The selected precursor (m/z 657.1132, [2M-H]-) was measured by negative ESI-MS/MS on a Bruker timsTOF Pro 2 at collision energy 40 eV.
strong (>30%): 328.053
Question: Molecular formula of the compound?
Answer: C13H16ClN3O3S
